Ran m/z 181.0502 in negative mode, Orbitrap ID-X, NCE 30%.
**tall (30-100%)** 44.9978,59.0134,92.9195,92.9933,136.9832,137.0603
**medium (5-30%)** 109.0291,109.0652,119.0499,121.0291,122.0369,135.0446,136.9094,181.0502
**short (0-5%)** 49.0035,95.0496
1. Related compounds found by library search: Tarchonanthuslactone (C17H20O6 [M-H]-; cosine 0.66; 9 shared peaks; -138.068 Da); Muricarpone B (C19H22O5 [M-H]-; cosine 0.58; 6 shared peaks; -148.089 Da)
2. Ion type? [M-H]-
3. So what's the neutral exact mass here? 182.0579
4. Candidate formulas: C7H12F2OS (-1.2 ppm), C4H11ClN4O2 (+2.3 ppm), C9H10O4 (-2.4 ppm)
5. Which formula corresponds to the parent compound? C9H10O4
6. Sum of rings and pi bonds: 5
